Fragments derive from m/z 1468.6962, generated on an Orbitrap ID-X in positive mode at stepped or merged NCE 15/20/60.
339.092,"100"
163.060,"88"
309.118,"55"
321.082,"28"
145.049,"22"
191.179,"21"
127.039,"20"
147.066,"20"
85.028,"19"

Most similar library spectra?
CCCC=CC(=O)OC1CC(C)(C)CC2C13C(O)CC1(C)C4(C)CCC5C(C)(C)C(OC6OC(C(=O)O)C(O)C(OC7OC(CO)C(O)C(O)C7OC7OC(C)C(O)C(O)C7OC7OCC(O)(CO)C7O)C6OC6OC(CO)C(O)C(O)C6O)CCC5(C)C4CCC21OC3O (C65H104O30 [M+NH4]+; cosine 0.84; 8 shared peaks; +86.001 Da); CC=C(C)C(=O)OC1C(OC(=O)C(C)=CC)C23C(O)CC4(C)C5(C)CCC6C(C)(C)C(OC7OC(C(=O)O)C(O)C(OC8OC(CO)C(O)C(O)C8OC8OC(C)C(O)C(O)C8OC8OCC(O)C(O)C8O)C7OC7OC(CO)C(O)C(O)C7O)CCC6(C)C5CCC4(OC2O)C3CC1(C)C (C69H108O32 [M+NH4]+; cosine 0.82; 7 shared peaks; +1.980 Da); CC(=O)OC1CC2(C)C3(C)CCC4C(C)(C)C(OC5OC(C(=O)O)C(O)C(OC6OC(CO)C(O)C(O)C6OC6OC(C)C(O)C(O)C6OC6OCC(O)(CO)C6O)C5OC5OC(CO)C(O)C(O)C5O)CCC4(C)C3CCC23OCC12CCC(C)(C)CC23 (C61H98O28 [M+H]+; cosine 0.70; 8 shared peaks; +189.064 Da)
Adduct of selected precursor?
[M+NH4]+
What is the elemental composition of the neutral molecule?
C68H106O33
Is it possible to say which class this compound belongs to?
Prenol lipids / Terpene glycosides
Substructure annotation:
carboxylic acid, ester, alcohol, glycoside
Which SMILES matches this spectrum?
CC=C(C)C(=O)OC1C(OC(C)=O)C23C(O)OC4(CCC5C6(C)CCC(OC7OC(C(=O)O)C(O)C(OC8OC(CO)C(O)C(O)C8OC8OC(C)C(O)C(O)C8OC8OCC(O)C(O)C8O)C7OC7OC(CO)C(O)C(O)C7O)C(C)(C)C6CCC5(C)C4(C)CC2OC(C)=O)C3CC1(C)C
